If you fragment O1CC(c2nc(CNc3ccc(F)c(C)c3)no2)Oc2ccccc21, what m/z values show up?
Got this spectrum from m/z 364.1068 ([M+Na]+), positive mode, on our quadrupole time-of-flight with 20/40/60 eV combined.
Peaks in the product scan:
Big peaks (above 30% of base peak): 227.0432 [C10H8N2NaO3+],138.0717 [C8H9FN+] | Mid-size peaks (5-30%): 364.1065 [C18H16FN3NaO3+] | Small peaks (below 5%): 236.0777 [C12H11N3NaO+],147.0359,178.0889,110.0528 [C7H7F+]
CCS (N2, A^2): 240.8
